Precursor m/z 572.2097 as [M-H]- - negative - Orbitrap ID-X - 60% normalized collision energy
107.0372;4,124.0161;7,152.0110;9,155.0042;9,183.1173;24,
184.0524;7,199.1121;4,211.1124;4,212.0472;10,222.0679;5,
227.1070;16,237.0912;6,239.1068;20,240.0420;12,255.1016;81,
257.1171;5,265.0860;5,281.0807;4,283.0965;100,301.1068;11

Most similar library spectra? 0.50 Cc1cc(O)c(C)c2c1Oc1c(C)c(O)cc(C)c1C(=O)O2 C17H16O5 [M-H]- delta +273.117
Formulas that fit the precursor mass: C16H37ClFN7O12 (-0.5 ppm), C26H29F6N5O3 (-0.8 ppm), C33H35NO6S (-2.7 ppm); 249 CHNOPSFCl formulas within 5 ppm
Formula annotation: C33H35NO6S
Peak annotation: 283.0965 C17H15O4-, 255.1016 C16H15O3-, 240.0420 C14H8O4-, 239.1068 C16H15O2-, 227.1070 C15H15O2-
What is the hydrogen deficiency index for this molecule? 17
In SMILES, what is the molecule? CC(C)c1ccccc1Cc1cc(C(=O)Nc2ccc(S(=O)(=O)c3ccccc3C(C)(C)C)cc2)c(O)c(O)c1O
Which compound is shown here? TW-37
